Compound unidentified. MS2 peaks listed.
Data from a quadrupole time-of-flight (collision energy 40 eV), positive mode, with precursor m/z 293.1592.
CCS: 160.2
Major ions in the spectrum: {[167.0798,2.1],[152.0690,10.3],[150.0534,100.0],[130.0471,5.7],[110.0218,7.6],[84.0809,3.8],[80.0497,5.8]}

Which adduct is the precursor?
[M+H]+
Molecular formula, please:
C12H19F3N4O
Elucidated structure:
CCc1nc(CN(C)C2CCN(CC(F)(F)F)C2)no1
Q: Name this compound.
N-[(5-ethyl-1,2,4-oxadiazol-3-yl)methyl]-N-methyl-1-(2,2,2-trifluoroethyl)pyrrolidin-3-amine
